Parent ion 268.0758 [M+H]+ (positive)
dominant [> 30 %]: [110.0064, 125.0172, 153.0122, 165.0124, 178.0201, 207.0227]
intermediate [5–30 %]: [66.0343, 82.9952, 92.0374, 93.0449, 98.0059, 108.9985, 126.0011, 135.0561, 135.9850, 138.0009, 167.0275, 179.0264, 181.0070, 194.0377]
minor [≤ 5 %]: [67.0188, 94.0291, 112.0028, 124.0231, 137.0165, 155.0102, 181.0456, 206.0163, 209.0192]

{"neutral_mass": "267.0678", "formula": "C11H13N3O3S", "fragments": "207.0227 C9H7N2O2S+; 178.0201 C8H6N2OS+; 165.0124 C7H5N2OS+", "smiles": "CCONC(=O)c1sc2ncn(C)c(=O)c2c1C", "instrument": "Bruker timsTOF Pro 2", "collision_energy": "40 eV", "ccs": "156.6"}
